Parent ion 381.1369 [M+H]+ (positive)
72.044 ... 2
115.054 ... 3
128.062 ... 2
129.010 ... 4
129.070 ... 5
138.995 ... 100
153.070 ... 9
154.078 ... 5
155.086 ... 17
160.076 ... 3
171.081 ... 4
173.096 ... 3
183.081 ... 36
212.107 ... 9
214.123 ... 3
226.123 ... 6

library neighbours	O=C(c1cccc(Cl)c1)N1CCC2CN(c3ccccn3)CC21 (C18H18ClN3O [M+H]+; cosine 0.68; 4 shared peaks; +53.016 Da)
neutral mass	380.1292
formula	C22H21ClN2O2
fragments	212.107 C14H14NO+; 183.081 C13H11O+; 155.086 C12H11+; 153.070 C12H9+; 138.995 C7H4ClO+
class	Benzenoids > Benzene and substituted derivatives > Benzoyl derivatives
smiles	O=C(c1ccc(Cl)cc1)N1CCC(=Cc2ccc(C3=NCCO3)cc2)CC1
instrument	Orbitrap ID-X
collision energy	NCE 60%
